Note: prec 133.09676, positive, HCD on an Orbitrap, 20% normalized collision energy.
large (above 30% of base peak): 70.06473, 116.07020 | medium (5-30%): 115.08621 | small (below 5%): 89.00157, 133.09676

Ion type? [M+H]+. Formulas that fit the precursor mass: C5H12N2O2 (-3.0 ppm). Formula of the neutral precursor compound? C5H12N2O2. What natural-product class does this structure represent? Amino acids and Peptides; Small peptides; Aminoacids. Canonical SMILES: NCCCC(N)C(=O)O. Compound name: L-ornithine.
